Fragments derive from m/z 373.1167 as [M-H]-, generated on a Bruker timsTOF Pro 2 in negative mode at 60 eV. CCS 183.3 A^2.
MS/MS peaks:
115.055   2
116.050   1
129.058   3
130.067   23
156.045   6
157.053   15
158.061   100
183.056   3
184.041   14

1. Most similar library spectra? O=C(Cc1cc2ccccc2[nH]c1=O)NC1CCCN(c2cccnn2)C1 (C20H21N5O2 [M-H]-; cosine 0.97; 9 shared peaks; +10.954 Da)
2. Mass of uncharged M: 374.1242
3. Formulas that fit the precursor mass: C20H17F3N2O2 (-0.6 ppm), C18H22N4OS2 (+1.3 ppm), C10H18F4N8OS (-5.5 ppm), C14H19F5N2O4 (-6.7 ppm), C15H32ClO2PS2 (-8.0 ppm); 115 CHNOPSFCl formulas within 10 ppm
4. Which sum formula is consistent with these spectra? C20H17F3N2O2
5. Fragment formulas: 184.041 C11H6NO2-, 158.061 C10H8NO-, 157.053 C10H7NO-, 156.045 C10H6NO-, 130.067 C9H8N-
6. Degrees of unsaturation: 12
7. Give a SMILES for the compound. c12ccccc1cc(CC(=O)NC(CC(F)(F)F)c1ccccc1)c(=O)[nH]2
